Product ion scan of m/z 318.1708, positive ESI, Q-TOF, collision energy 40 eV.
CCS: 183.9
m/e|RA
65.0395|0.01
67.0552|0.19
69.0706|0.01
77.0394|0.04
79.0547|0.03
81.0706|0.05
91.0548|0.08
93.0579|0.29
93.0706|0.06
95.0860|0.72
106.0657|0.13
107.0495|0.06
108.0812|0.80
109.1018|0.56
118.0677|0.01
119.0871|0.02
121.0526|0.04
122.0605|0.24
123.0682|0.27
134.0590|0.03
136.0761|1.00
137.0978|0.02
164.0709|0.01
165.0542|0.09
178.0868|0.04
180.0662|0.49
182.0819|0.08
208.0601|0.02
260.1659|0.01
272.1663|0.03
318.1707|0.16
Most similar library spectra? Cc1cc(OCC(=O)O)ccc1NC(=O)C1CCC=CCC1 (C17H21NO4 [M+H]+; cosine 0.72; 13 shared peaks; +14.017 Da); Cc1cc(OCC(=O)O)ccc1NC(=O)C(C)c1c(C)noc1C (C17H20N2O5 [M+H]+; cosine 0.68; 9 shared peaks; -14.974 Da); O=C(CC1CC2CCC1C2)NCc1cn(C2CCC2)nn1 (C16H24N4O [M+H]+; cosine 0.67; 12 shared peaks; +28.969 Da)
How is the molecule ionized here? [M+H]+
Best-fit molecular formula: C18H23NO4
Major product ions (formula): 180.0662 C9H10NO3+, 136.0761 C8H10NO+, 123.0682 C7H9NO+, 122.0605 C7H8NO+, 109.1018 C8H13+, 108.0812 C7H10N+, 95.0860 C7H11+, 93.0579 C6H7N+
Sum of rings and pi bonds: 8
SMILES: Cc1cc(OCC(=O)O)ccc1NC(=O)CC1CC2CCC1C2
Identity: 2-[4-(2-{bicyclo[2.2.1]heptan-2-yl}acetamido)-3-methylphenoxy]acetic acid
